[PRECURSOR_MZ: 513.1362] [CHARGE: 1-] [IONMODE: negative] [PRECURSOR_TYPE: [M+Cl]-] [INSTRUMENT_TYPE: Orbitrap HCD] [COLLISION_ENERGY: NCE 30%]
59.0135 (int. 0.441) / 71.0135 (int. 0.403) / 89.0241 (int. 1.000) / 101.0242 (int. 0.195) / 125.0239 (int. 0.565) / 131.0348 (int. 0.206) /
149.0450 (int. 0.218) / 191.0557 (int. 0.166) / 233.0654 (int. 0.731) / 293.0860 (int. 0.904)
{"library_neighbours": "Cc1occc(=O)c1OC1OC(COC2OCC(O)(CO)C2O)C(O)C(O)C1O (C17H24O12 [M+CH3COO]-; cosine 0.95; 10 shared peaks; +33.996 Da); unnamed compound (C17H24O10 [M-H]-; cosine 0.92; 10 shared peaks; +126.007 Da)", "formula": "C20H30O13", "fragments": "293.0860 C11H17O9-, 233.0654 C9H13O7-, 149.0450 C5H9O5-, 131.0348 C5H7O4-, 125.0239 C6H5O3-, 89.0241 C3H5O3-, 71.0135 C3H3O2-, 59.0135 C2H3O2-", "diagnostic_ions": "59.0135 = acetate or sugar cross-ring ion", "rdbe": "6", "smiles": "COc1cc(OC2OC(COC3OCC(O)C(O)C3O)C(O)C(O)C2O)cc(OC)c1OC"}
